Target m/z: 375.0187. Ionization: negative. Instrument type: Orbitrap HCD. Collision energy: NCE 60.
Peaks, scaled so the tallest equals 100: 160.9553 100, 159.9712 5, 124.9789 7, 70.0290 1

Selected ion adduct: [M+Cl]-. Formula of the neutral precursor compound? C14H14Cl2N4O2. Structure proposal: CC(Oc1cc(Cl)ccc1Cl)C(=O)NN=Cc1ccnn1C.
